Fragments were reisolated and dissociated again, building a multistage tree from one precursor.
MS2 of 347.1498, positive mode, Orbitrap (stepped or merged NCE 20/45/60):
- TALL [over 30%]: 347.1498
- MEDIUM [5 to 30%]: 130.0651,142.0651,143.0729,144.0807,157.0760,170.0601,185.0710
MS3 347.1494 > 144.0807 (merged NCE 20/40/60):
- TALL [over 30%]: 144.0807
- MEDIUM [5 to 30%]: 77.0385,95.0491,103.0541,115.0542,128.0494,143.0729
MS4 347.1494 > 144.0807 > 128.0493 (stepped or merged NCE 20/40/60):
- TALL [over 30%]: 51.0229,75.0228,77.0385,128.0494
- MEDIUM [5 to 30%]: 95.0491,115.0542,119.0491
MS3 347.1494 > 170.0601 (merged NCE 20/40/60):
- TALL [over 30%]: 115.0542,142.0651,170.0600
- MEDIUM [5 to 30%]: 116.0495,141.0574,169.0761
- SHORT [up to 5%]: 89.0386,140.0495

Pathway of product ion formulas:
C20H19N4O2+ -(C10H9N3O2)-> C10H10N+ -(CH4)-> C9H6N+
C20H19N4O2+ -(C9H11N3O)-> C11H8NO+
Q: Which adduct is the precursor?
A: [M+H]+
Q: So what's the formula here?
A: C20H18N4O2
Q: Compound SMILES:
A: c1cc(C=NNC(=O)c2cc3ccccc3nc2C)ccc1NC(C)=O
